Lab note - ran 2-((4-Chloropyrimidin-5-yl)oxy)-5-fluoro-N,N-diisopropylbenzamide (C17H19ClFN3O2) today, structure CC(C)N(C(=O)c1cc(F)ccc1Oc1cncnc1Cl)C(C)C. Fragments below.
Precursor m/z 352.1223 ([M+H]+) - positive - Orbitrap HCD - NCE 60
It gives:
#m/z (Th)	Intensity [%]
130.0167	7
187.0305	10
189.0461	100
205.0412	72
223.0075	17
223.9913	13
232.0523	35
251.0022	12
